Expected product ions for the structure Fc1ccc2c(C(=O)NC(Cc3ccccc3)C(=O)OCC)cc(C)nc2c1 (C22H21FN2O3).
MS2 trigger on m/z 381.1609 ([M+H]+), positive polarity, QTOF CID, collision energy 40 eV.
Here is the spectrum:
160.057 4 C10H7FN+
161.064 72 C10H8FN+
188.051 4 C11H7FNO+
189.061 3 C11H8FNO+
190.066 2 C11H9FNO+
205.078 4 C11H10FN2O+
252.119 35
279.130 100 C18H16FN2+
307.125 96 C19H16FN2O+
309.141 7 C19H18FN2O+
353.131 15 C20H18FN2O3+
381.163 10 C22H22FN2O3+
Collision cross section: 192.8
